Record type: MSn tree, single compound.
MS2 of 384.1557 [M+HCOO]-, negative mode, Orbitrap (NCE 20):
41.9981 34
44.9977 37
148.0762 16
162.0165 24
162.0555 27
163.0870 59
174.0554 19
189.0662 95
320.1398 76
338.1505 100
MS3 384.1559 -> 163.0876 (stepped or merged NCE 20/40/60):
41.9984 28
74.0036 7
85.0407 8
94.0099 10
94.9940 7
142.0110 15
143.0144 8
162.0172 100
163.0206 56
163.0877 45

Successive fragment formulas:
C20H22N3O5- -(C11H11NO4)-> C9H11N2O-
Question: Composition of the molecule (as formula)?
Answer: C19H21N3O3
Question: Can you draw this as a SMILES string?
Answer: O=C(NCCNC(=O)c1ccccc1)NC1c2ccccc2CC1O
